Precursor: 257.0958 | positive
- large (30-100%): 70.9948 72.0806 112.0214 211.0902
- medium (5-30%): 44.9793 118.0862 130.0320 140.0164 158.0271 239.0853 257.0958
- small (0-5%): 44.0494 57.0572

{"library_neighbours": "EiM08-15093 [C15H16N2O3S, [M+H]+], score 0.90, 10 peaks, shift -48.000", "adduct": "[M+H]+", "neutral_mass": "256.0882", "candidate_formulas": "C11H16N2O3S (+1.4 ppm), C11H14ClFN4 (-2.3 ppm), C12H9FN6 (+4.9 ppm); 13 CHNOPSFCl formulas within 5 ppm", "formula": "C11H16N2O3S", "fragments": "239.0853 C11H15N2O2S+, 211.0902 C10H15N2OS+, 140.0164 C6H6NOS+, 118.0862 C5H12NO2+, 112.0214 C5H6NS+, 72.0806 C4H10N+, 57.0572 C3H7N+", "neutral_losses": "H2O (water) to 239.0853, CH2O2 (formic acid (or H2O + CO)) to 211.0902", "smiles": "CCC(C(=O)O)N(C)C(=O)Cc1csc(C)n1", "instrument": "Orbitrap ID-X, MSn scans merged into one pseudo-MS2", "collision_energy": "stepped or merged NCE 20/30/40/60"}
